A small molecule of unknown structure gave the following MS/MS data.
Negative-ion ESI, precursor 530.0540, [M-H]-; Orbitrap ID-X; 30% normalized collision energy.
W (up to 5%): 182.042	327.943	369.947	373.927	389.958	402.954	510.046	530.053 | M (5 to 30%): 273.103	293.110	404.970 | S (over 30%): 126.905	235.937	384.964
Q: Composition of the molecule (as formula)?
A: C21H21F3IN3O2
Q: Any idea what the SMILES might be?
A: O=C(c1ccc(F)c(F)c1Nc1ccc(I)cc1F)N1CC(O)(C2CCCCN2)C1
Q: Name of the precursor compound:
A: Cobimetinib
